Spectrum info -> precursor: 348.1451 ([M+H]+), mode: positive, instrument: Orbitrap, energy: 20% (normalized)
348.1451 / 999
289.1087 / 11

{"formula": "C19H17N5O2", "rdbe": "14", "smiles": "CNC(=O)c1cccc(N2CC(O)=C(c3nc4ccccc4[nH]3)C2=N)c1"}
